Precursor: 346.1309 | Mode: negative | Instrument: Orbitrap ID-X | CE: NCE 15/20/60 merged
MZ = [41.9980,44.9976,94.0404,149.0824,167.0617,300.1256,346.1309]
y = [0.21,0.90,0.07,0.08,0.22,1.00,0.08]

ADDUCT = [M+HCOO]-
FRAGMENTS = 300.1256 C15H15FN5O-; 94.0404 C4H4N3-; 41.9980 CNO-
NEUTRAL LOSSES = CH2O2 (formic acid from the adduct) to 300.1256
FORMULA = C15H16FN5O
GROUPS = aniline nitrogen, urea, benzene ring, aryl fluoride
SMILES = O=C(NCc1ccc(F)cc1)NC1CN(c2cnccn2)C1
